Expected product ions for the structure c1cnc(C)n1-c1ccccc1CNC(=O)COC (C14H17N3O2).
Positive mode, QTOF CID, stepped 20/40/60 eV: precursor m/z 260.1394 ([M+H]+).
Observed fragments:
77.0386 ... 14 "C6H5+"
103.0546 ... 41
117.0576 ... 2 "C8H7N+"
128.0500 ... 3 "C9H6N+"
130.0658 ... 69 "C9H8N+"
156.0680 ... 3 "C10H8N2+"
157.0763 ... 15 "C10H9N2+"
169.0765 ... 3 "C11H9N2+"
171.0918 ... 7 "C11H11N2+"
183.0920 ... 3
260.1403 ... 100 "C14H18N3O2+"
